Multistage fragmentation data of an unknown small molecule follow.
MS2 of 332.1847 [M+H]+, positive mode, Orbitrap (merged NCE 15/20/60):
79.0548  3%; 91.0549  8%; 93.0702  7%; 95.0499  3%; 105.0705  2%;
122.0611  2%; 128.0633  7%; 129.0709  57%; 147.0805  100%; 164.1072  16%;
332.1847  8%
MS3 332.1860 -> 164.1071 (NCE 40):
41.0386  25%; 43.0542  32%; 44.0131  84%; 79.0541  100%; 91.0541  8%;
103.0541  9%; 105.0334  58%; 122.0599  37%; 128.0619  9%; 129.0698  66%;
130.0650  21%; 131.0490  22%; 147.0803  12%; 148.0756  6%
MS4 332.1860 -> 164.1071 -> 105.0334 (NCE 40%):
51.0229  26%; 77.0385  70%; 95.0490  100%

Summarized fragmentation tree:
C19H26NO4+ -(C9H12O3)-> C10H14NO+ -(C3H9N)-> C7H5O+
Which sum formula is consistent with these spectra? C19H25NO4. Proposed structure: CC(C)c1ccccc1C(=O)NC1CCOC2(C1)CC(C(=O)O)C2.
